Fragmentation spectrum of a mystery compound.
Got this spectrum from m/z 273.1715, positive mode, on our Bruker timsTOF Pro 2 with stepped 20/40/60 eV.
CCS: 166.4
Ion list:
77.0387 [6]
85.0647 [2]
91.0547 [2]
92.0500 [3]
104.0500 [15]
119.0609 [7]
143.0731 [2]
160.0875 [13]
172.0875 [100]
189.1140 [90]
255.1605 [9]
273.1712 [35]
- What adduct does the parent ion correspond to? [M+H]+
- Composition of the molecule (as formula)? C15H20N4O
- Structure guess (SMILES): CC(C)CC(=O)NCCc1nc(-c2ccccc2)n[nH]1
